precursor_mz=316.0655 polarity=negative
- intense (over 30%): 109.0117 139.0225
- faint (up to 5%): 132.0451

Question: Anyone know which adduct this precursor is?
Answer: [M-H]-
Question: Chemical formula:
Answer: C16H15NO4S
Question: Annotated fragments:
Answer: 139.0225 C7H7OS-; 109.0117 C6H5S-
Question: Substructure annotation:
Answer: carboxylic acid, amide, benzene ring, thiophene
Question: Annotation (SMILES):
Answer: O=C(O)Cc1ccccc1NC(=O)c1cc2c(s1)CCOC2
Question: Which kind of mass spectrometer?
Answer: Bruker timsTOF Pro 2
Question: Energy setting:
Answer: 40 eV
Question: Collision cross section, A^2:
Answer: 178.3
